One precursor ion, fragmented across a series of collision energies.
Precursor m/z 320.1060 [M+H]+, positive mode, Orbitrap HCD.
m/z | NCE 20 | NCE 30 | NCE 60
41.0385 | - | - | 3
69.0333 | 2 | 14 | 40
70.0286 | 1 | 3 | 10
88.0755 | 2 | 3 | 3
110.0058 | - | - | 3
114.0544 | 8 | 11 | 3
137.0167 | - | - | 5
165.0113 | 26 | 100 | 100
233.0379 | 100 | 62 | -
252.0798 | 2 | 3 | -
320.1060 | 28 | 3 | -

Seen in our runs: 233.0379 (C11H9N2O2S+) tops the low-energy scan, 165.0113 (C7H5N2OS+) tops the high-energy scan.
Fragments	233.0379 C11H9N2O2S+; 165.0113 C7H5N2OS+; 114.0544 C5H8NO2+; 69.0333 C4H5O+
Formula	C15H17N3O3S
Name	N-[3-cyano-4-methyl-5-(morpholin-4-ylcarbonyl)thien-2-yl]cyclopropanecarboxamide
Smiles	Cc1c(C(=O)N2CCOCC2)sc(NC(=O)C2CC2)c1C#N
